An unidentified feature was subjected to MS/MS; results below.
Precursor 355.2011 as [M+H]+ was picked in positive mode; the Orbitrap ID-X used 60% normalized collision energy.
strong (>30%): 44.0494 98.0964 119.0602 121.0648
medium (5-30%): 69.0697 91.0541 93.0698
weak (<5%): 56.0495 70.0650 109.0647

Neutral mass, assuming [M+H]+: 355.2011 - 1.0073 = 354.1938 Da.
Accurate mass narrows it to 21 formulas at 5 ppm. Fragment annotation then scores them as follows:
C16H27ClN6O +0.9 ppm, 100%
C15H27N6O2P +1.4 ppm, 100%
C21H26N2O3 -1.5 ppm, 100%
C14H23FN8O2 +2.9 ppm, 100%
Parsimony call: C21H26N2O3 (-1.5 ppm, RDBE 10) beats C16H27ClN6O, which covers the fragments equally but needs more heteroatom kinds.
Main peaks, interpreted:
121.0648 C8H9O+, loss of C13H18N2O2
98.0964 C6H12N+, loss of C15H15NO3
91.0541 C7H7+, loss of C14H20N2O3; benzyl/tropylium
69.0697 C5H9+, loss of C16H18N2O3
44.0494 C2H6N+, loss of C19H21NO3
Formula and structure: C21H26N2O3; COc1ccccc1CC(=O)N1CCCC(COc2cccc(C)n2)C1
